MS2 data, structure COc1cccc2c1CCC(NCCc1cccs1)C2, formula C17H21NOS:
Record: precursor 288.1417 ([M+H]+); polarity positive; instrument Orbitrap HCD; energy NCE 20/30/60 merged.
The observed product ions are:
91.0540:20[C7H7+] 107.0490:6[C7H7O+] 111.0263:13[C6H7S+] 121.0647:9[C8H9O+] 146.0727:17[C10H10O+] 161.0962:100[C11H13O+] 190.1228:12[C12H16NO+] 288.1417:41[C17H22NOS+]
